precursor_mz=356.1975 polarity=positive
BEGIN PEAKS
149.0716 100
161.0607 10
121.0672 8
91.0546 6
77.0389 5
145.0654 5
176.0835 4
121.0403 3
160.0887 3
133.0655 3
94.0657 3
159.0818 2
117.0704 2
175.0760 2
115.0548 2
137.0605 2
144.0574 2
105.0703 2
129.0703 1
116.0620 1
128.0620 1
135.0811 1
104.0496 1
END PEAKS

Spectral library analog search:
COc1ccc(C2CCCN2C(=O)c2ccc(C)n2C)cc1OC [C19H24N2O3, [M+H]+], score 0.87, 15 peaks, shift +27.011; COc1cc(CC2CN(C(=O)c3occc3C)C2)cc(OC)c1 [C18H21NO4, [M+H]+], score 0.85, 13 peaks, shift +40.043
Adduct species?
[M+H]+
Which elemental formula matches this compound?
C20H25N3O3
Major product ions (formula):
161.0607 C10H9O2+; 149.0716 C8H9N2O+; 121.0672 C8H9O+
Structure, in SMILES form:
c1(C2CCCN2C(=O)c2[nH]nc3c2CCCC3)cc(OC)ccc1OC
Instrument:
Bruker timsTOF Pro 2
Which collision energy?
60 eV
Collision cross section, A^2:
188.2
